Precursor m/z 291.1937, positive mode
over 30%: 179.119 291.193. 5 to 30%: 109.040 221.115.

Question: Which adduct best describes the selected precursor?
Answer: [M+H]+
Question: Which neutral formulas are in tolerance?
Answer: C16H25F3O (+2.3 ppm), C12H27N4O2P (-2.5 ppm), C14H22N6O (+3.2 ppm), C16H28F2S (-5.4 ppm), C13H26N2O5 (+7.8 ppm); 12 CHNOPSFCl formulas within 10 ppm
Question: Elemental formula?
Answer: C14H22N6O
Question: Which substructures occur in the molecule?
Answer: amide, pyrazole
Question: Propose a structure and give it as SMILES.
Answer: CCC(CC)n1nc(C(=O)N(C)Cc2nnc[nH]2)cc1C
Question: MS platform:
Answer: Bruker timsTOF Pro 2
Question: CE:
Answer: 20 eV
Question: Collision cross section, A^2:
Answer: 168.4
